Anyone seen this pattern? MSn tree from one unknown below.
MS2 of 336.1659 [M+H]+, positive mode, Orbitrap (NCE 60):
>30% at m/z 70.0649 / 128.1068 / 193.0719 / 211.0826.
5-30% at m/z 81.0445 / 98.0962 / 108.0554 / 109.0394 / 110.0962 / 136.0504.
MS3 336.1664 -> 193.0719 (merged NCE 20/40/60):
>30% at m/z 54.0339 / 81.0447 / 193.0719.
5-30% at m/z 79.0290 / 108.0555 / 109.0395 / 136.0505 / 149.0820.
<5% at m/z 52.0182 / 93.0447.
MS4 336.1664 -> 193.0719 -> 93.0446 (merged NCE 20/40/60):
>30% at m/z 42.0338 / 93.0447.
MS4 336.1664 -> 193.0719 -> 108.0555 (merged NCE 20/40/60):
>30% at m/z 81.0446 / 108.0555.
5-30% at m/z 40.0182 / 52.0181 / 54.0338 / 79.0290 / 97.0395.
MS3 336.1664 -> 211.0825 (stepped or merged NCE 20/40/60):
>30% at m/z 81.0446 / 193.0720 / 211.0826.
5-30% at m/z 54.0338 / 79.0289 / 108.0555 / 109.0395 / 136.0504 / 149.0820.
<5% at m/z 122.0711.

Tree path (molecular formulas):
C15H22N5O4+ -(C7H13NO2)-> C8H9N4O2+
Anyone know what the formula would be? C15H21N5O4. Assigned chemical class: Organoheterocyclic compounds / Imidazopyrimidines. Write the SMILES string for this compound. CC1CN(C(=O)Cn2cnc3c2c(=O)n(C)c(=O)n3C)CC(C)O1.
